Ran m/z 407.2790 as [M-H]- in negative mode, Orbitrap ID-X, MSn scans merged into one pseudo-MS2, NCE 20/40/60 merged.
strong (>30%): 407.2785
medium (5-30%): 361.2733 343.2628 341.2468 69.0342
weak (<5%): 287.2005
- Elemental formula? C24H40O5
- Functional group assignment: carboxylic acid, alcohol, steroid-type tetracycle
- Putative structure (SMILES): CC(CCC(=O)O)C1CCC2C3C(O)CC4CC(O)CCC4(C)C3CC(O)C12C
- Reported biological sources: Homo sapiens, Caenorhabditis elegans
